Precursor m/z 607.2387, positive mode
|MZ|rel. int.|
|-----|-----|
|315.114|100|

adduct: [2M+Na]+
formula: C15H20N2O2S
instrument: Bruker timsTOF Pro 2
collision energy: 60 eV
ccs: 243.6
